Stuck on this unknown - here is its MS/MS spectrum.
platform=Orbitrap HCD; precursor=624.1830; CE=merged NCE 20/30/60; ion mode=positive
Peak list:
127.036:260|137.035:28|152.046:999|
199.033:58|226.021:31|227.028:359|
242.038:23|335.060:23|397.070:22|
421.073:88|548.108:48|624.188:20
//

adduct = [M+H]+
formula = C29H27F2N7O5S
class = N-phenylureas
groups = methoxy, tertiary amine, urea, benzene ring, thiophene, pyrimidine, aryl fluoride
name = Relugolix
smiles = CONC(=O)Nc1ccc(-c2sc3c(c2CN(C)C)c(=O)n(-c2ccc(OC)nn2)c(=O)n3Cc2c(F)cccc2F)cc1
